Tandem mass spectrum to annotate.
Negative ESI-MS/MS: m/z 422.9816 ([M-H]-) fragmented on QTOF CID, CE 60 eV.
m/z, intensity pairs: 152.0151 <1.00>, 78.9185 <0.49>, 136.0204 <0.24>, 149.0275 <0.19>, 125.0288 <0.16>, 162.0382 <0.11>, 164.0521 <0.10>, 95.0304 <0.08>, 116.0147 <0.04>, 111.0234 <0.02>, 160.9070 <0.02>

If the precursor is [M-H]-, then M = 422.9816 + 1.0073 = 423.9889 Da.
Elemental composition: C17H14BrFN2O3S, -0.9 ppm, RDBE 11.
The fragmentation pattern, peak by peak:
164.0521 C9H7FNO-, loss of C8H6BrNO2S
152.0151 C7H3FNO2-, loss of C10H10BrNOS
136.0204 C7H3FNO-, loss of C10H10BrNO2S
95.0304 C6H4F-, loss of C11H9BrN2O3S
78.9185 Br-, loss of C17H13FN2O3S; bromide
These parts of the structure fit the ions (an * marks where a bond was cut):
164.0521 *Nc1ccc(F)cc1OCC#C
152.0151 *Oc1cc(F)ccc1NC(*)=O
136.0204 *C(=O)Nc1ccc(F)cc1*
95.0304 *c1ccc(F)cc1*
It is 2-[(5-bromothiophen-2-yl)formamido]-N-[4-fluoro-2-(prop-2-yn-1-yloxy)phenyl]propanamide, C17H14BrFN2O3S; SMILES string C#CCOc1cc(F)ccc1NC(=O)C(C)NC(=O)c1ccc(Br)s1.
